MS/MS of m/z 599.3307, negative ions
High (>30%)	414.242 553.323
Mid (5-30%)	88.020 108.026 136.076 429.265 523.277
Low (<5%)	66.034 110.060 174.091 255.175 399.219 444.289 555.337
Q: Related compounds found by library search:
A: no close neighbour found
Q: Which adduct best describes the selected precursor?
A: [M+HCOO]-
Q: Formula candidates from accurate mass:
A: C33H44F2N2O3 (+0.9 ppm), C30H45F3N2O4 (-1.2 ppm), C29H48F5O2P (+2.3 ppm), C32H49ClF2O3 (-2.4 ppm); 99 CHNOPSFCl formulas within 5 ppm
Q: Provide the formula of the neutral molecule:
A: C33H44F2N2O3
Q: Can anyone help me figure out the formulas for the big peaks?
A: 553.323 C33H43F2N2O3-, 414.242 C28H32NO2-, 88.020 C6H2N-
Q: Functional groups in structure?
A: amide, ketone, nitrile
Q: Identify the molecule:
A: Omaveloxolone
Q: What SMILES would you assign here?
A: CC1(C)CCC2(NC(=O)C(C)(F)F)CCC3(C)C(C(=O)C=C4C5(C)C=C(C#N)C(=O)C(C)(C)C5CCC43C)C2C1
Q: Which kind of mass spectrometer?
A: Orbitrap ID-X, MSn scans merged into one pseudo-MS2
Q: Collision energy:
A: merged NCE 15/20/40/60
